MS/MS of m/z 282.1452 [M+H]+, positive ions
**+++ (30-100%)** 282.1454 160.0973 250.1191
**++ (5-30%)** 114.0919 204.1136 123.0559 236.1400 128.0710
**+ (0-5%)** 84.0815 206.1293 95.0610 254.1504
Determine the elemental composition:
C13H19N3O4
Loss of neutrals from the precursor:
CH4O (methanol) to 250.1191
Please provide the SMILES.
COCC1(C(=O)O)CCCN1C(=O)Cc1ccnn1C
Instrument:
Bruker timsTOF Pro 2
CE:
20 eV
CCS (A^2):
164.1
